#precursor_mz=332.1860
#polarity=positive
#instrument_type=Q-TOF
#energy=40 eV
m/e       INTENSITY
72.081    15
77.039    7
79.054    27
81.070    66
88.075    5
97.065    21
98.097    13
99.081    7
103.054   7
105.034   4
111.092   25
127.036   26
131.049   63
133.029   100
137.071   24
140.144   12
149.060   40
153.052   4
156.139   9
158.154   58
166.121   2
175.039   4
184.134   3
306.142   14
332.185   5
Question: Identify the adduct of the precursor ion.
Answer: [M+H]+
Question: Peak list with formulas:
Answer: 158.154 C9H20NO+, 149.060 C9H9O2+, 133.029 C8H5O2+, 131.049 C9H7O+, 81.070 C6H9+
Question: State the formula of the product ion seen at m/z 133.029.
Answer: C8H5O2+
Question: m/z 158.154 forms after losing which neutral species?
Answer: C10H6O3
Question: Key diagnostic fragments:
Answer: 77.039 = phenyl
Question: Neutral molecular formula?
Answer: C19H25NO4
Question: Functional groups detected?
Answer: lactone; amide; benzene ring
Question: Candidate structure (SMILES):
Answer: CCCN(CC1CCCCO1)C(=O)CC1OC(=O)c2ccccc21
